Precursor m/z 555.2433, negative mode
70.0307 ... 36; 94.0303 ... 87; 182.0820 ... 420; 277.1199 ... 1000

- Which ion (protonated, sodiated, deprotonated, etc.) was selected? [2M-H]-
- What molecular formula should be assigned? C14H18N2O4
- Assign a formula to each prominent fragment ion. 277.1199 C14H17N2O4-, 182.0820 C9H12NO3-, 94.0303 C5H4NO-, 70.0307 C3H4NO-
- Tentative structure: O=C(CCn1ccccc1=O)NC1CCCC1C(=O)O
- Instrument: Bruker timsTOF Pro 2
- CE: 20/40/60 eV combined
- Collision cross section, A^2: 226.4
